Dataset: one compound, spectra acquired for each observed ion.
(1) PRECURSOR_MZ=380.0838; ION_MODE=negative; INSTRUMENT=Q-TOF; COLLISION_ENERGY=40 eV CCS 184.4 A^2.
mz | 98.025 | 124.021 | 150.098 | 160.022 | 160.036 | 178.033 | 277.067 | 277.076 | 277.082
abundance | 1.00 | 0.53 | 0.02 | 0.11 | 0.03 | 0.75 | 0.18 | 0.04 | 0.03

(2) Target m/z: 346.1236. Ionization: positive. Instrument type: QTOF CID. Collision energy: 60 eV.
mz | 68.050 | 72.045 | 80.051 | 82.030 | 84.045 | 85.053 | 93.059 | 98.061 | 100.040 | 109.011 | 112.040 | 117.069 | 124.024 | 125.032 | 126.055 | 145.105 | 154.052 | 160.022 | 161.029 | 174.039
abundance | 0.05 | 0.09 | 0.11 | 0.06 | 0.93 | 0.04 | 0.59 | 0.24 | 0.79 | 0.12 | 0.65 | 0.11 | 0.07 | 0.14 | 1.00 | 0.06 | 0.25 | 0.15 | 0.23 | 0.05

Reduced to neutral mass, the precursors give 345.1144 from 380.0838 as [M+Cl]-, 345.1163 from 346.1236 as [M+H]+.
Question: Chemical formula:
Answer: C17H19N3O3S
Question: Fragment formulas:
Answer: from the [M+H]+ precursor, 126.055 C6H8NO2+; 112.040 C5H6NO2+; 100.040 C4H6NO2+; 93.059 C6H7N+; 84.045 C4H6NO+
Question: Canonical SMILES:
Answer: CC(CNC(=O)CCN1C(=O)CCC1=O)c1nc2ccccc2s1
